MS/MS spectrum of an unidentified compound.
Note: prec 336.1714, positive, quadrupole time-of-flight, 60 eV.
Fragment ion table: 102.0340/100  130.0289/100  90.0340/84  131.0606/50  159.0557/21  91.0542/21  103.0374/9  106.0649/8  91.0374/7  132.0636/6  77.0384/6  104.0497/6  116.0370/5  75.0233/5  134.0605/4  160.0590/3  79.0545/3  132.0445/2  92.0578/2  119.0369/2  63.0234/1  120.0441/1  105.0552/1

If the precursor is [M+H]+, then M = 336.1714 - 1.0073 = 335.1641 Da.
Against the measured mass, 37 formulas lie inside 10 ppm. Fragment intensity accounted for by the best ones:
C17H22FN3O3 -1.2 ppm, 97%
C20H21N3O2 +2.2 ppm, 97%
C18H26NO3P -2.7 ppm, 76%
C13H18FN9O +6.8 ppm, 94%
C17H25N3O2S -7.8 ppm, 97%
Tied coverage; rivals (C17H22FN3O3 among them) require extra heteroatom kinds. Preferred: C20H21N3O2, +2.2 ppm, RDBE 12.
Taking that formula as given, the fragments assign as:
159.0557 C9H7N2O+, loss of C11H15NO
131.0606 C8H7N2+, loss of C12H15NO2
130.0289 C8H4NO+, loss of C12H18N2O
102.0340 C7H4N+, loss of C13H18N2O2
91.0542 C7H7+, loss of C13H15N3O2
Suggested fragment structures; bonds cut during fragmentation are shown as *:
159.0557 *c1nn(C)c(=O)c2ccccc12
130.0289 *C(=O)N(*)c1ccccc1C
102.0340 *N(*)c1ccccc1C
91.0542 *c1ccccc1C
Compound: Cc1ccccc1N(C(=O)c1nn(C)c(=O)c2ccccc12)C(C)C; Formula: C20H21N3O2
